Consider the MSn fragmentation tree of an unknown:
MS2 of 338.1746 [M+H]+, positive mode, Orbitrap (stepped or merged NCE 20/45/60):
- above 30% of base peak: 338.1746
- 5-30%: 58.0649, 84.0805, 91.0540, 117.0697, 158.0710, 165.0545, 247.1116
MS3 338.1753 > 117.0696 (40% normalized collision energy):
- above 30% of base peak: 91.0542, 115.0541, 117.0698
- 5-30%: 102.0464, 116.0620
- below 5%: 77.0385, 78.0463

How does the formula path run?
C21H24NO3+ -(C12H15NO3)-> C9H9+
Formula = C21H23NO3
Smiles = CN(C)CCC=C1c2ccccc2COc2ccc(CC(=O)O)cc21
Name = Olopatadine
